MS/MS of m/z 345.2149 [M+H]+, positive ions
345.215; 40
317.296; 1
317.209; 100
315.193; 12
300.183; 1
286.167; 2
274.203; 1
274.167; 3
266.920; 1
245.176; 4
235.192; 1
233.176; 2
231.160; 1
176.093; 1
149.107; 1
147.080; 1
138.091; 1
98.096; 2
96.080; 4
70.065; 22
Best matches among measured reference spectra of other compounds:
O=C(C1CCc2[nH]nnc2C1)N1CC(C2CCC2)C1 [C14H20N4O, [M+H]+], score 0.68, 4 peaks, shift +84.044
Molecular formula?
C16H24N8O
Fragment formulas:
245.176 C14H21N4+, 96.080 C6H10N+, 70.065 C4H8N+
Elucidated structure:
Cc1nc(C2CCN(C)CC2)c2n1CCN(C(=O)Cn1cnnn1)C2
Which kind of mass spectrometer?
Orbitrap ID-X
Energy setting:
NCE 20
